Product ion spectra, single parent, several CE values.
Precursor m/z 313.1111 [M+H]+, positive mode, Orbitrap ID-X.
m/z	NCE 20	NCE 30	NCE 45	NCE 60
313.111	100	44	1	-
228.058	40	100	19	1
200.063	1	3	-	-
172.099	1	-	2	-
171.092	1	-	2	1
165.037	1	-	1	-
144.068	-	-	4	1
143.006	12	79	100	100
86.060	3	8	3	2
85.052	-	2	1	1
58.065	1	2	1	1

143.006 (C7H5ClF+) becomes the base peak at high energy, while 313.111 (C15H19ClFN2O2+) holds that role at low energy.
FORMULA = C15H18ClFN2O2
SMILES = O=C(NC1CC1)C1CN(Cc2c(F)cccc2Cl)CCO1
